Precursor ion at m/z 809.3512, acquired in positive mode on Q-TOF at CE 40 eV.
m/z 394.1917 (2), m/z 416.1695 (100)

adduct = [2M+Na]+
neutral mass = 393.1801
formula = C21H23N5O3
